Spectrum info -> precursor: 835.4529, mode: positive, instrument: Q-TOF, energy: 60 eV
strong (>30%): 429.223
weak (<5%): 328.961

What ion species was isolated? [2M+Na]+
Write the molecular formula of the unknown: C19H30N6O4
Sum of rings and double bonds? 8
